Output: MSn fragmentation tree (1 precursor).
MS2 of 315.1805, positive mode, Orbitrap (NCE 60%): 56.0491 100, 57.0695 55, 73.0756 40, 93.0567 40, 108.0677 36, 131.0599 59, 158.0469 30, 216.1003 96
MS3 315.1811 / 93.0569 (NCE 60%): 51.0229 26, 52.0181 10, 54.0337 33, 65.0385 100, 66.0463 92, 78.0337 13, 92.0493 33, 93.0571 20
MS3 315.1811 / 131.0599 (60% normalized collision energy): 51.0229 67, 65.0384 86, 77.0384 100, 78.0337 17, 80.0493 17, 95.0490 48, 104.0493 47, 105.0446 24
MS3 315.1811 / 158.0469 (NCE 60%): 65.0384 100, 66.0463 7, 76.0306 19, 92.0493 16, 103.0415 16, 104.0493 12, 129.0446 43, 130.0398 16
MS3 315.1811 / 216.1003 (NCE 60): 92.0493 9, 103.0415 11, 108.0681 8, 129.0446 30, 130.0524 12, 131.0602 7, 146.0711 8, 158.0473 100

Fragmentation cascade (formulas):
C17H23N4O2+, minus C11H16N3O2 gives C6H7N+
C17H23N4O2+, minus C9H16N2O2 gives C8H7N2+
C17H23N4O2+, minus C6H11O gives C11H12N4O+
What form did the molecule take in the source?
[M+H]+
Which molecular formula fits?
C17H22N4O2
SMILES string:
COc1cc(Nc2ccc(NC(=O)CC(C)C)cc2)nc(C)n1
